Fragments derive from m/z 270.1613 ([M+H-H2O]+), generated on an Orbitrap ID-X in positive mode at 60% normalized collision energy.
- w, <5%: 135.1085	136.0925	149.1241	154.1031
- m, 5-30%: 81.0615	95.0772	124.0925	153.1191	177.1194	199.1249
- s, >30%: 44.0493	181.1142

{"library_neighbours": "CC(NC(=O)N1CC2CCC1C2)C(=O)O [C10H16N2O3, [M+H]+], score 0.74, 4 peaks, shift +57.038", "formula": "C11H22BN3O5", "fragments": "199.1249 C8H16BN2O3+; 181.1142 C8H14BN2O2+; 177.1194 C9H14BN2O+; 153.1191 C7H14BN2O+; 136.0925 C7H11BNO+; 124.0925 C6H11BNO+; 44.0493 C2H6N+", "smiles": "CC(N)C(=O)N1CC(CCCB(O)O)C(N)(C(=O)O)C1", "name": "Numidargistat"}
